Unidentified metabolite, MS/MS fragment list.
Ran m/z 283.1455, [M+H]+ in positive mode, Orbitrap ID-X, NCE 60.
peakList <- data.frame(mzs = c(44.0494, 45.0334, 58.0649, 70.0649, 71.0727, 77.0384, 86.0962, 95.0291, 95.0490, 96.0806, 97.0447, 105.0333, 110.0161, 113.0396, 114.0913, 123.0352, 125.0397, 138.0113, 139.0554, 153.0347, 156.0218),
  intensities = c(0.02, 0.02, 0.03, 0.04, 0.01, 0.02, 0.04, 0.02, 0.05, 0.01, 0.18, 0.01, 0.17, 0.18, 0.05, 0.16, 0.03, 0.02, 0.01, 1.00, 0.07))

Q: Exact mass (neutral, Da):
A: 282.1380
Q: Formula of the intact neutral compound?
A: C14H19FN2O3
Q: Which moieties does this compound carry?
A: amide; methoxy; tertiary amine; benzene ring; morpholine; aryl fluoride
Q: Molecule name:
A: 5-fluoro-2-methoxy-N-[(4-methylmorpholin-2-yl)methyl]benzamide
Q: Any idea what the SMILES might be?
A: COc1ccc(F)cc1C(=O)NCC1CN(C)CCO1
